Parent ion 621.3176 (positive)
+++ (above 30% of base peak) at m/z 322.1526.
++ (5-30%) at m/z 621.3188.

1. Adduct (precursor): [2M+Na]+
2. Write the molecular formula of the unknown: C17H21N3O2
3. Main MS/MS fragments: 322.1526 C17H21N3NaO2+
4. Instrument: Bruker timsTOF Pro 2
5. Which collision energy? 20 eV
6. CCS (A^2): 258.5
